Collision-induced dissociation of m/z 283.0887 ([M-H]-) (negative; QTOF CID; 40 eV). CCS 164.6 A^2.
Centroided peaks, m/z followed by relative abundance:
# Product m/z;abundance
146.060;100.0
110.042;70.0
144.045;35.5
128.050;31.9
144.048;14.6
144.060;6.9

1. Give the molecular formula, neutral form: C16H13FN2O2
2. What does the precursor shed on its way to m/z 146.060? C7H4FNO
3. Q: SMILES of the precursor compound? O=C1CC(C(=O)Nc2ccccc2F)c2ccccc2N1
